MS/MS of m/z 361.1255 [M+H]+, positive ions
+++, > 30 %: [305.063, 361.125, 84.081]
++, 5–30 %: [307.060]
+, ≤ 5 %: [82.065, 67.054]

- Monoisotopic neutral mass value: 360.1177
- Neutral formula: C15H24N2O4S2
- Compute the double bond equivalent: 5
- Structure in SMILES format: COC(=O)c1ccc(S(=O)(=O)NC2CCN(C(C)(C)C)CC2)s1
- Which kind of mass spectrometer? Bruker timsTOF Pro 2
- Which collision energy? stepped 20/40/60 eV
- Collision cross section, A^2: 182.9
